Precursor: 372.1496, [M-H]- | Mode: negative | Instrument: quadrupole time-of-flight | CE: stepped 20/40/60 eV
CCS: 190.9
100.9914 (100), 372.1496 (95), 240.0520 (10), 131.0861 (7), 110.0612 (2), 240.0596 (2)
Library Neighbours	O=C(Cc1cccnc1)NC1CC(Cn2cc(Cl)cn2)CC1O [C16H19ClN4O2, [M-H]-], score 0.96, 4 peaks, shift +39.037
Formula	C20H24ClN3O2
Precursor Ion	C20H23ClN3O2-
Groups	amide; alcohol; benzene ring; pyrazole; aryl chloride
Smiles	O=C(Cc1cccc(C2CC2)c1)NC1CC(Cn2cc(Cl)cn2)CC1O
